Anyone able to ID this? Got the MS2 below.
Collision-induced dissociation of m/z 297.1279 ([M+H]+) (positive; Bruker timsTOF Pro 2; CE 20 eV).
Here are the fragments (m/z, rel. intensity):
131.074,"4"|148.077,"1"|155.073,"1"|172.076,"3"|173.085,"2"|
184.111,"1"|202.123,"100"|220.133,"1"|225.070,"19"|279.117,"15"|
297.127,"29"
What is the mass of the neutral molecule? 296.1195
Give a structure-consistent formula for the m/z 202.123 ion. C13H16NO+
What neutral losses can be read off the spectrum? H2O (water) to 279.117
Elemental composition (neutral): C14H20N2O3S
In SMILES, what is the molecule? CNS(=O)(=O)c1ccc2c(c1)N(CC1CCOC1)CC2
What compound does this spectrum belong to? N-methyl-1-[(oxolan-3-yl)methyl]-2,3-dihydro-1H-indole-6-sulfonamide
